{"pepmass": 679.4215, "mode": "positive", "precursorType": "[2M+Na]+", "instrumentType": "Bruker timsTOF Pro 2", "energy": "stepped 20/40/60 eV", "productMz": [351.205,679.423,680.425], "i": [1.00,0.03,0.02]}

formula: C20H28N2O2
precursor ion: C40H56N4NaO4+
fragments: 351.205 C20H28N2NaO2+
